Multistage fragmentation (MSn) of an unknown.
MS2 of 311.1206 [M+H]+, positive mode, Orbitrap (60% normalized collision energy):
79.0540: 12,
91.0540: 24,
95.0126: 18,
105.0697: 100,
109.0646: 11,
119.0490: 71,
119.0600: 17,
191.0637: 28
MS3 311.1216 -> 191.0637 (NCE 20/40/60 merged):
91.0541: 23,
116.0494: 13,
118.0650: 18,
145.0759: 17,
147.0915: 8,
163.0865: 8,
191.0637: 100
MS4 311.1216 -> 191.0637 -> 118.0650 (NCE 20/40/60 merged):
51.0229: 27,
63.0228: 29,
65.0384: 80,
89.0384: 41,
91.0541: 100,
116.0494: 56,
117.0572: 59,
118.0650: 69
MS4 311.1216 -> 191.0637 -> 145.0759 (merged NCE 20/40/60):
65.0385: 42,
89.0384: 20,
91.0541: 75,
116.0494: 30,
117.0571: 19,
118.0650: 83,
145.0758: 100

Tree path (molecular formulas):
C18H19N2OS+ -(C8H8O)-> C10H11N2S+ -(C2H3NS)-> C8H8N+
C18H19N2OS+ -(C8H8O)-> C10H11N2S+ -(CH2S)-> C9H9N2+
{"formula": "C18H18N2OS", "smiles": "c1cc(C(=O)CSc2nc(C)c(C)c(C)c2C#N)ccc1C"}
